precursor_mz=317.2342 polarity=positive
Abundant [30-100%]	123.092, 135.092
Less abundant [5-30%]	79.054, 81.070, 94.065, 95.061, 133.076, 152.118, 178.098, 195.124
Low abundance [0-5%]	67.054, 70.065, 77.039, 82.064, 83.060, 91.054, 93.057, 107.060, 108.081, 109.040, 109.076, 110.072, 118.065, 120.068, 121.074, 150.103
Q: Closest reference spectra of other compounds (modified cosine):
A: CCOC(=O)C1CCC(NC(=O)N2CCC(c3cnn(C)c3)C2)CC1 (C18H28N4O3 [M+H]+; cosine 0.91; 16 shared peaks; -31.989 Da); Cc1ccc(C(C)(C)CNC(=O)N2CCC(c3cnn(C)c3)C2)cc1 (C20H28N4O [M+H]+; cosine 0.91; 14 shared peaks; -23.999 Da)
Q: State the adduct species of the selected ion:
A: [M+H]+
Q: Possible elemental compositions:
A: C18H28N4O (+1.9 ppm), C18H36S2 (+3.4 ppm), C17H33ClN2O (-3.9 ppm), C17H32O5 (+6.2 ppm); 10 CHNOPSFCl formulas within 10 ppm
Q: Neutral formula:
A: C18H28N4O
Q: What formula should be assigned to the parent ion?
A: C18H29N4O+
Q: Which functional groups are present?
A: urea, pyrrolidine, pyrazole
Q: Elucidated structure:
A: Cn1cc(C2CCN(C(=O)NCC3(C4CCC4)CCC3)C2)cn1
Q: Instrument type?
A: Bruker timsTOF Pro 2
Q: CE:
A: 40 eV
Q: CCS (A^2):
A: 184.3
